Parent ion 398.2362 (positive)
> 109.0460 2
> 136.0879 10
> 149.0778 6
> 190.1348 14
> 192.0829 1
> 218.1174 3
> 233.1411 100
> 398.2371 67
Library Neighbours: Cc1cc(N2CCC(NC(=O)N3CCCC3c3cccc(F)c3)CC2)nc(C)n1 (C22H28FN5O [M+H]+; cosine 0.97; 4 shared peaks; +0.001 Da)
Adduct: [M+H]+
Neutral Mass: 397.2278
Candidate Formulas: C21H35NO4S (+0.6 ppm), C14H35N7O2S2 (-1.1 ppm), C22H31N5S (-2.8 ppm), C22H28FN5O (+2.9 ppm), C19H32FN5OS (-5.6 ppm); 45 CHNOPSFCl formulas within 10 ppm
Formula: C22H28FN5O
Fragments: 233.1411 C12H17N4O+, 149.0778 C10H10F+
Rdbe: 11
Smiles: N1(c2cc(CC)ncn2)CCC(NC(=O)N2CCCC2c2cccc(F)c2)CC1
Name: N-[1-(6-ethylpyrimidin-4-yl)piperidin-4-yl]-2-(3-fluorophenyl)pyrrolidine-1-carboxamide
Instrument: Bruker timsTOF Pro 2
Collision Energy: stepped 20/40/60 eV
Ccs: 196.4
